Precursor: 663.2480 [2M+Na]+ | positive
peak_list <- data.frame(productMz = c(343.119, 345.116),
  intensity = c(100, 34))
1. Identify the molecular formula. C17H21ClN2O2
2. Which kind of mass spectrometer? Bruker timsTOF Pro 2
3. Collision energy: 20 eV
4. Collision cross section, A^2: 239.4
